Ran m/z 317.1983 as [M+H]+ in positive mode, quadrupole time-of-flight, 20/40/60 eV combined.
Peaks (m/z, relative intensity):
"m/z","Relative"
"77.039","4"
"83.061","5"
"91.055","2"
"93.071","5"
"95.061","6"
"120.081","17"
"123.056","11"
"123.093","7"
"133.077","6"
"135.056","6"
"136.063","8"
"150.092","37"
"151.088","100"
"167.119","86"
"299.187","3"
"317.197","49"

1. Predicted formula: C17H24N4O2
2. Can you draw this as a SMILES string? COc1c(C)cnc(CNC(=O)c2c(C)n[nH]c2C(C)C)c1C
